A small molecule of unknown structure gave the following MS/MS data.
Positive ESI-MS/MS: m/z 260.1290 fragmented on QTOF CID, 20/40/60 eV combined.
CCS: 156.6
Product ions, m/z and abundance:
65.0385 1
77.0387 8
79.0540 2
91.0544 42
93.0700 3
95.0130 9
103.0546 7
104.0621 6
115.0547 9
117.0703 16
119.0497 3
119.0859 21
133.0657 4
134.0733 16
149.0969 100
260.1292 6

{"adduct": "[M+H]+", "precursor_ion": "C15H18NO3+", "fragments": "149.0969 C10H13O+, 119.0859 C9H11+, 91.0544 C7H7+", "formula": "C15H17NO3", "rdbe": "8", "groups": "amide; methoxy; benzene ring; furan", "smiles": "COc1ccc(C)cc1CCNC(=O)c1ccco1"}
